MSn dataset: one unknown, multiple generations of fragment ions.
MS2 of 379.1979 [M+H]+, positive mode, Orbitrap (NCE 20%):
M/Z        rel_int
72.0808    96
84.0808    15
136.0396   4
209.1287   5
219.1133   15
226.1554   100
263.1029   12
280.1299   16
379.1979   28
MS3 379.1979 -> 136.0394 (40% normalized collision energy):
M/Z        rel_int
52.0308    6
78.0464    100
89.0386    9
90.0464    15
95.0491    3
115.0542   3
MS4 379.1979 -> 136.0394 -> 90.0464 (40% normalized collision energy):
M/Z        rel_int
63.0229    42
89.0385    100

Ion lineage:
C18H27N4O5+ -(C11H21N3O3)-> C7H6NO2+ -(NO2)-> C7H6+
1. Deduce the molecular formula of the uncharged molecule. C18H26N4O5
2. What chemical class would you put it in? Amino acids, peptides, and analogues
3. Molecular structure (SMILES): NC(CCCCNC(=O)OCc1ccc([N+](=O)[O-])cc1)C(=O)N1CCCC1
